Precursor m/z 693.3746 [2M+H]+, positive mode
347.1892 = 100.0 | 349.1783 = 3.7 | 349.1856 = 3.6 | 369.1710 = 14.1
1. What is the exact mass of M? 346.1827
2. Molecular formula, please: C18H26N4OS
3. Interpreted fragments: 347.1892 C18H27N4OS+
4. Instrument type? Bruker timsTOF Pro 2
5. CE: 20 eV
